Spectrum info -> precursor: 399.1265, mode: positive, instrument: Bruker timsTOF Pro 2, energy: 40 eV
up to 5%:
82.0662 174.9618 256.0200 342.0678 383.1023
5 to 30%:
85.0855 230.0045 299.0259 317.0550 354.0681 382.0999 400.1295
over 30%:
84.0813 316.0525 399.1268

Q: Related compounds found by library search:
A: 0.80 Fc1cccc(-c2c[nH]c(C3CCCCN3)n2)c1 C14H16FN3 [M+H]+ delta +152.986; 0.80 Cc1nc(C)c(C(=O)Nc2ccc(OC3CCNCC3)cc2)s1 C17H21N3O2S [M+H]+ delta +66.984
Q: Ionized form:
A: [M+H]+
Q: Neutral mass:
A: 398.1179
Q: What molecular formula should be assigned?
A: C17H23ClN4O3S
Q: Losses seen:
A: H3N (ammonia) to 382.0999
Q: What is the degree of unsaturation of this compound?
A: 8
Q: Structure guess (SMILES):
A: O=C1NC2CN(S(=O)(=O)c3cccc(Cl)c3)CCC2N1C1CCNCC1
